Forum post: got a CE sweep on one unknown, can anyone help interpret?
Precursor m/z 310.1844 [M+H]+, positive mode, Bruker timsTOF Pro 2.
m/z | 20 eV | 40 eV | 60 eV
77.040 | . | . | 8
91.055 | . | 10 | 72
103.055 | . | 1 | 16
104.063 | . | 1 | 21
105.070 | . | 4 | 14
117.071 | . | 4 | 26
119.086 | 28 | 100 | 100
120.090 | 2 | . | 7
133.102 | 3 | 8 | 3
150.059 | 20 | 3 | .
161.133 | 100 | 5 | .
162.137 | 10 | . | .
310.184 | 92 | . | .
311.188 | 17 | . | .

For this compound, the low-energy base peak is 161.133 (C12H17+) and the high-energy base peak is 119.086 (C9H11+).
1. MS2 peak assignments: 161.133 C12H17+, 150.059 C5H12NO2S+, 119.086 C9H11+, 117.071 C9H9+, 105.070 C8H9+, 104.063 C8H8+, 103.055 C8H7+, 91.055 C7H7+
2. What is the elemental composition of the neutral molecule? C17H27NO2S
3. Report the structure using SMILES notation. CCc1ccc(C(C)(C)CNC2CCCS(=O)(=O)C2)cc1
